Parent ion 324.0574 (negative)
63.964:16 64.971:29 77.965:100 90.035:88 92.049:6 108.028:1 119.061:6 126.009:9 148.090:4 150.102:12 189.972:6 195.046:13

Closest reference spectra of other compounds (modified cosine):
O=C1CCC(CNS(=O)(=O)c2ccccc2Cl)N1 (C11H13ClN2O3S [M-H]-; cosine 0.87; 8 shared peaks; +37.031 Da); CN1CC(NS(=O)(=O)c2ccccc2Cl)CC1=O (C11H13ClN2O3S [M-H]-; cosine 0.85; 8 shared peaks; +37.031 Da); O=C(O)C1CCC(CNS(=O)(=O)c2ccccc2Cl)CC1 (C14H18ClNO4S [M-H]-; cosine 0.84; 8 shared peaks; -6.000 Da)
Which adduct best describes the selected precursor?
[M-H]-
Write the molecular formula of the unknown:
C14H16ClN3O2S
Fragment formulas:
90.035 C6H4N-, 77.965 NO2S-, 64.971 HO2S-
Q: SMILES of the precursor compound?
Cc1cn2c(n1)CCC(NS(=O)(=O)c1ccccc1Cl)C2
Instrument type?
Bruker timsTOF Pro 2
Energy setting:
60 eV
Collision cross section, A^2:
173.4
